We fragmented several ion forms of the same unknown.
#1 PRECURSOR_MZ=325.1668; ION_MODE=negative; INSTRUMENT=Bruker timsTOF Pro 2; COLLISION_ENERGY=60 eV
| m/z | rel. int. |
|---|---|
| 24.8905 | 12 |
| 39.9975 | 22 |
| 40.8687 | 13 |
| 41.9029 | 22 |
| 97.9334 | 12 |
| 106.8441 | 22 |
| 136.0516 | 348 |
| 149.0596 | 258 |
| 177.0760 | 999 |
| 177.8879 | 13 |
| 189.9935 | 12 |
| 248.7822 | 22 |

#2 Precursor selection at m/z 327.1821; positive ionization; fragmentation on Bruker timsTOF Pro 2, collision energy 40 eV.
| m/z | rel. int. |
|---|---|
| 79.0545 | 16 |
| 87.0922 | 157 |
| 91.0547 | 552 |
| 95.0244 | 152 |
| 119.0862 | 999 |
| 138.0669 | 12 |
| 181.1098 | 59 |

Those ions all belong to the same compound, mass 326.1741 from 325.1668 as [M-H]-, 326.1748 from 327.1821 as [M+H]+.
Question: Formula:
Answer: C18H22N4O2
Question: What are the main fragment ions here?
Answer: from the [M-H]- precursor, 136.0516 C6H6N3O-
Question: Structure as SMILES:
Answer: CC(C)(C(=O)N1CCN(C(=O)c2cn[nH]c2)CC1)c1ccccc1
Question: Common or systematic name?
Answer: 2-methyl-2-phenyl-1-[4-(1H-pyrazole-4-carbonyl)piperazin-1-yl]propan-1-one
